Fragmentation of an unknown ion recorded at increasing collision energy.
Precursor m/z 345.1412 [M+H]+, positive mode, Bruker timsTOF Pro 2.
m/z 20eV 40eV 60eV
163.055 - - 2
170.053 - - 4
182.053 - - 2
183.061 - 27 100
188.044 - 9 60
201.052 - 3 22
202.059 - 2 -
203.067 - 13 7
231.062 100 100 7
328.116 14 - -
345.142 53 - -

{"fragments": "328.116 C19H16F2NO2+; 231.062 C14H9F2O+; 203.067 C13H9F2+; 201.052 C13H7F2+; 188.044 C12H6F2+", "formula": "C19H18F2N2O2", "smiles": "C1C(C(N)=O)CCN1C(=O)c1ccc(-c2ccc(F)cc2C)c(F)c1", "name": "1-{2,4'-difluoro-2'-methyl-[1,1'-biphenyl]-4-carbonyl}pyrrolidine-3-carboxamide"}
